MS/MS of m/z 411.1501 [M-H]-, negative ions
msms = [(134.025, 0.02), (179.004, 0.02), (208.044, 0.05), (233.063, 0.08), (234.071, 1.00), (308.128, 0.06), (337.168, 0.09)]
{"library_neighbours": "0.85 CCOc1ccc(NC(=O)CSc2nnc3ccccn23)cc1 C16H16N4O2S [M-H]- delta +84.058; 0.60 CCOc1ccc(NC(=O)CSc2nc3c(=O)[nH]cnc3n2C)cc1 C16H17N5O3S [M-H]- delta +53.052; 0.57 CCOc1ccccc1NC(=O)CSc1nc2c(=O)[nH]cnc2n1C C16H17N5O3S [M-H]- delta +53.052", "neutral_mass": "412.1569", "formula": "C21H24N4O3S", "precursor_ion": "C21H23N4O3S-", "fragments": "234.071 C11H12N3OS-; 208.044 C10H10NO2S-", "rdbe": "12", "groups": "amide, methoxy, thioether, benzene ring", "smiles": "CCOc1ccc(NC(=O)CSc2nnc(Cc3ccc(OC)cc3)n2C)cc1", "instrument": "Orbitrap ID-X", "collision_energy": "30% (normalized)"}
